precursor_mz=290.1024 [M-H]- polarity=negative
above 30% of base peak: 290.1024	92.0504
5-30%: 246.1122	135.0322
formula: C15H17NO5
fragments: 246.1122 C14H16NO3-, 135.0322 C7H5NO2-, 92.0504 C6H6N-
class: Benzene and substituted derivatives / Benzoic acids and derivatives
groups: carboxylic acid; lactone; alcohol; aniline nitrogen; benzene ring
name: Obscurolide A1
smiles: CC(O)C=CC1OC(=O)CC1Nc1ccc(C(=O)O)cc1
instrument: Orbitrap ID-X, MSn scans merged into one pseudo-MS2
collision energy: merged NCE 20/30/40/60
